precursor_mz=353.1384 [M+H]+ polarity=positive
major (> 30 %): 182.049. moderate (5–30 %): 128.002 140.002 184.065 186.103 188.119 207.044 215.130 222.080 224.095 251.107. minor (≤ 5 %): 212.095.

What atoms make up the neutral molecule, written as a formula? C16H21ClN4O3. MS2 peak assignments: 215.130 C12H15N4+, 182.049 C8H9ClN3+, 140.002 C5H3ClN3+. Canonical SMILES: CC(CN(C(=O)c1nc(N2CCCC2)ncc1Cl)C1CC1)C(=O)O. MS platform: Bruker timsTOF Pro 2. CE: 40 eV. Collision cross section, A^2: 180.9.
